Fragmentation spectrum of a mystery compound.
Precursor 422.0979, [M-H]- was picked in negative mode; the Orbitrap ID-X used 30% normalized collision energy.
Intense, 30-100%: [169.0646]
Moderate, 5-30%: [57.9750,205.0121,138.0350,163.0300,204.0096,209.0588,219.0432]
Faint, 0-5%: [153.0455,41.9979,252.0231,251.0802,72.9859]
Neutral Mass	423.1053
Precursor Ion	C22H17FN3O3S-
Fragments	41.9979 CNO-
Diagnostic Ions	41.9979 = cyanate
Formula	C22H18FN3O3S
Rdbe	15
Groups	amide; benzene ring; aryl fluoride
Smiles	O=C(COc1ccccc1-c1ccccc1)NNC(=S)NC(=O)c1ccc(F)cc1
